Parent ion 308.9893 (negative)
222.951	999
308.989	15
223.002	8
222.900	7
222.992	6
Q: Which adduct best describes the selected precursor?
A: [M-H]-
Q: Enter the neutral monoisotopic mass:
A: 309.9953
Q: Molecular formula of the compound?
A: C12H11BrN2O3
Q: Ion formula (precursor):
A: C12H10BrN2O3-
Q: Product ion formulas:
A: 222.951 C8H4BrN2O-
Q: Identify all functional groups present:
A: carboxylic acid, benzene ring, pyrimidine, aryl bromide
Q: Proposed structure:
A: CC(Cn1cnc2ccc(Br)cc2c1=O)C(=O)O
Q: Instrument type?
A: Orbitrap ID-X
Q: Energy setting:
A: 20% (normalized)
